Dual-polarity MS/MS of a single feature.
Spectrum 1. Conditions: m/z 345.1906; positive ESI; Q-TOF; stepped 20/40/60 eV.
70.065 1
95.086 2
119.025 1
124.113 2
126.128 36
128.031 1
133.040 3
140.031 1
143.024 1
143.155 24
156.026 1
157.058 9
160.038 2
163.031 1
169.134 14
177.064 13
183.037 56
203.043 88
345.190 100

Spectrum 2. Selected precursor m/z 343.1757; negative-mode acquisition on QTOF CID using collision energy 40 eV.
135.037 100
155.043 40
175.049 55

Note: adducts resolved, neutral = 344.1833 from 345.1906 as [M+H]+, 344.1830 from 343.1757 as [M-H]-.
FORMULA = C16H23F3N4O
FRAGMENTS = from the [M-H]- precursor, 175.049 C7H6F3N2-, 155.043 C7H5F2N2-, 135.037 C7H4FN2-
SMILES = c1nc(C(F)(F)F)c(C)cc1NC(=O)NCC1CCCCN(C)C1
